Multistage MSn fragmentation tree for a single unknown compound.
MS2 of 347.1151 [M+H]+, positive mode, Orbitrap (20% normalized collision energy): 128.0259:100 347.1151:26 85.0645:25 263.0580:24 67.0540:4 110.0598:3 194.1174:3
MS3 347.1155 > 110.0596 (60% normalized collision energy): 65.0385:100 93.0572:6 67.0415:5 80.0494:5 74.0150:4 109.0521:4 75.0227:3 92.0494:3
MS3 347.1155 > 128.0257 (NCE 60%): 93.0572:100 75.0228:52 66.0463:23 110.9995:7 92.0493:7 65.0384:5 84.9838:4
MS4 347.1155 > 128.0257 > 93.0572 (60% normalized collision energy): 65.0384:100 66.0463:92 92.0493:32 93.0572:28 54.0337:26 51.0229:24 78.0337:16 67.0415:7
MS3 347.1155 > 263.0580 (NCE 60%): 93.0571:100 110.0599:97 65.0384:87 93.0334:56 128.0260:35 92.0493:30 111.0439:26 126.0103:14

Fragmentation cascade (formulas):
C18H20ClN2O3+ -(C12H12ClNO2)-> C6H8NO+
C18H20ClN2O3+ -(C12H13NO3)-> C6H7ClN+ -(Cl)-> C6H7N+
C18H20ClN2O3+ -(C5H8O)-> C13H12ClN2O2+
{"formula": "C18H19ClN2O3", "smiles": "O=C(Nc1ccc(Cl)cc1)Nc1cccc(OCC2CCCO2)c1", "name": "N-(4-chlorophenyl)-N'-[3-(tetrahydro-2-furanylmethoxy)phenyl]urea"}
